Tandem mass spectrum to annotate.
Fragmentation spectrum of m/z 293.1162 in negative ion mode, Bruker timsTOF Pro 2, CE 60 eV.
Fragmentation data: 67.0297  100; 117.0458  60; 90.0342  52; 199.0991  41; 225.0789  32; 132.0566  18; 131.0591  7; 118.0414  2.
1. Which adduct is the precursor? [M-H]-
2. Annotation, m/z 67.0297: C3H3N2-
3. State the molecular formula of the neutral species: C15H14N6O
4. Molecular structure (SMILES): O=C(Nc1cccc(-c2nc(C3CC3)n[nH]2)c1)c1cn[nH]c1
